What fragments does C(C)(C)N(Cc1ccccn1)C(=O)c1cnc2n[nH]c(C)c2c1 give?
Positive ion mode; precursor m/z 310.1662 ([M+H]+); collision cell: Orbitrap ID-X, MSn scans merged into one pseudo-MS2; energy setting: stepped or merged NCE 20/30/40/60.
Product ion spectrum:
160.051   100 C8H6N3O+
310.166   21 C17H20N5O+
150.066   17
105.045   10 C6H5N2+
78.034   8 C5H4N+
64.018   7 C4H2N+
132.056   6 C7H6N3+
268.120   5 C14H14N5O+
151.123   3 C9H15N2+
51.023   3 C4H3+
79.029   2
149.107   2 C9H13N2+
